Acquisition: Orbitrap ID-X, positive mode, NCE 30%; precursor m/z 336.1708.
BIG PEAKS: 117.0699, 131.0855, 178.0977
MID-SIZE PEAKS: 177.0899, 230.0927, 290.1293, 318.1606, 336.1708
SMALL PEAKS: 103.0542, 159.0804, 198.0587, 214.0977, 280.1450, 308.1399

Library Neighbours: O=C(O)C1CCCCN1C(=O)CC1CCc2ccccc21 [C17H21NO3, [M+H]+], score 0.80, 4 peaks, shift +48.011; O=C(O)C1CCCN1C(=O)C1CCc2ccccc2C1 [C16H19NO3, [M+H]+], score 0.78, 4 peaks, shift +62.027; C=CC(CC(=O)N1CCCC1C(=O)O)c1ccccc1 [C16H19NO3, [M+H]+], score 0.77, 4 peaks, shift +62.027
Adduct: [M+H]+
Neutral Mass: 335.1634
Formula: C20H21N3O2
Fragments: 318.1606 C20H20N3O+; 308.1399 C18H18N3O2+; 290.1293 C18H16N3O+; 280.1450 C17H18N3O+; 230.0927 C12H12N3O2+; 178.0977 C9H12N3O+; 131.0855 C10H11+; 117.0699 C9H9+
Smiles: c1cccc(C2(C(=O)Nc3cccc(N4CCNC4=O)c3)CCC2)c1
